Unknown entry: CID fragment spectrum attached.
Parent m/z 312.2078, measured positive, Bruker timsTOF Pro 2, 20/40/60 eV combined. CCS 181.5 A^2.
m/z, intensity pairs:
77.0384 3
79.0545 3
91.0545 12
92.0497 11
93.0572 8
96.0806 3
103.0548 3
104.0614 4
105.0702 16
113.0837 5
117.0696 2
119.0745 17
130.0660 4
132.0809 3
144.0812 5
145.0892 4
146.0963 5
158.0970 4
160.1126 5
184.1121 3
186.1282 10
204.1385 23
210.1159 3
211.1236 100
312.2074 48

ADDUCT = [M+H]+
FORMULA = C19H25N3O
SMILES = Cc1cccc(NCc2ccc(CN3CCC(O)CC3)cc2)n1
NAME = 1-[(4-{[(6-methylpyridin-2-yl)amino]methyl}phenyl)methyl]piperidin-4-ol
